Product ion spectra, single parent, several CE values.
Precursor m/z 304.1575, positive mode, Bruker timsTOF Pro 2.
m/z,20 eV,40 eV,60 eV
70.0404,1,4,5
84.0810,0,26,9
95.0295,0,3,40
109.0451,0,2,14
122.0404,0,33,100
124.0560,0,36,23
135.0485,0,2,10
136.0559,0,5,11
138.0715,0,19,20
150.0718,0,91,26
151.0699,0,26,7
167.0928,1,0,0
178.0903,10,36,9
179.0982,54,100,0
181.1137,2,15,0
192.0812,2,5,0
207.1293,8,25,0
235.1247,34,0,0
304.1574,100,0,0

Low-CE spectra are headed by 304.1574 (C15H19FN5O+); high-CE spectra are headed by 122.0404 (C7H5FN+).
Adduct: [M+H]+
Formula: C15H18FN5O
Smiles: CC(C(=O)N1CCN(c2ccc(F)cc2)CC1)n1cncn1
